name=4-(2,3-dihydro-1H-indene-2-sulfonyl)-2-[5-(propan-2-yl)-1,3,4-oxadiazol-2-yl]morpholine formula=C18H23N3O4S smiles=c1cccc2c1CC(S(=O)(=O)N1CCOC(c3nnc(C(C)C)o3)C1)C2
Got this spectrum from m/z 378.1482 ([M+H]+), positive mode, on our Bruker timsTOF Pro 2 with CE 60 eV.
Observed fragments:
86.0607 5
91.0551 35
113.0721 4
115.0551 83
117.0705 100
139.0874 3
CCS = 184.6
